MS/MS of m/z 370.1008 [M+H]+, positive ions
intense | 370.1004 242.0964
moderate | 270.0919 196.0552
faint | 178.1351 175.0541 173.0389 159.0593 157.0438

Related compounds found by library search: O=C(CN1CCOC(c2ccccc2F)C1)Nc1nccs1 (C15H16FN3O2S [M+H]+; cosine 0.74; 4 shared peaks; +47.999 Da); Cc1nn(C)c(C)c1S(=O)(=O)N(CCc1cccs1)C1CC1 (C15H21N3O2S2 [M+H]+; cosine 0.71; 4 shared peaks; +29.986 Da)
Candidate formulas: C14H19N5O3S2 (+1.6 ppm), C15H17F5NO2P (+4.9 ppm), C21H20ClNOS (-5.1 ppm), C10H19N5O8S (-5.2 ppm), C9H17ClFN9O2S (+10.0 ppm); 128 CHNOPSFCl formulas within 10 ppm
Identify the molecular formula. C14H19N5O3S2
Canonical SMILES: CCn1cc(S(=O)(=O)N2CCCC2C(=O)Nc2nccs2)nc1C
Instrument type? Bruker timsTOF Pro 2
CE: 20 eV
CCS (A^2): 182.8
